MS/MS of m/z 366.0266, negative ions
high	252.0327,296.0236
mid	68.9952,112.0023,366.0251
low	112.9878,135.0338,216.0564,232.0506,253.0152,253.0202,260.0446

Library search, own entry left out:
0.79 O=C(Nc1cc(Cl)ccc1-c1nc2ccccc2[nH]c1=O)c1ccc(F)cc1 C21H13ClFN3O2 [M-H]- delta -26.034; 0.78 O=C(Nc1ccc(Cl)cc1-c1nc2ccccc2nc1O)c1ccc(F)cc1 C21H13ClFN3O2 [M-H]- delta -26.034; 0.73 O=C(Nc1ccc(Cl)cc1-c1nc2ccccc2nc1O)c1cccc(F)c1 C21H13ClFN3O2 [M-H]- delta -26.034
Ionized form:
[M-H]-
Mass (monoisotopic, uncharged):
367.0335
Possible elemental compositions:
C16H9ClF3N3O2 (+0.9 ppm), C13H14N5O2PS2 (+3.3 ppm), C13H15F2NO5S2 (-5.7 ppm), C15H13NO8S (-6.3 ppm); 148 CHNOPSFCl formulas within 10 ppm
Molecular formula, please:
C16H9ClF3N3O2
Main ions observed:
296.0236 C15H7ClN3O2-; 252.0327 C14H7ClN3-; 216.0564 C14H6N3-; 112.0023 C2HF3NO-; 68.9952 CF3-
What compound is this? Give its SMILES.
O=C(Nc1cc(Cl)ccc1-c1nc2ccccc2nc1O)C(F)(F)F
Which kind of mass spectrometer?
Bruker timsTOF Pro 2
Collision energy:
40 eV
CCS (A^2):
174.4
